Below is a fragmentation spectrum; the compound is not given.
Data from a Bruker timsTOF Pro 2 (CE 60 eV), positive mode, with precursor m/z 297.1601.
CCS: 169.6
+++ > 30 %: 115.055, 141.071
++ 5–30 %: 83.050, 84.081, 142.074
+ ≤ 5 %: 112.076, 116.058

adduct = [M+H]+
precursor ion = C18H21N2O2+
fragments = 141.071 C11H9+; 112.076 C6H10NO+; 84.081 C5H10N+; 83.050 C5H7O+
formula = C18H20N2O2
smiles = c1ccc(CC(=O)N2CC(C)C(C(N)=O)C2)c2ccccc12
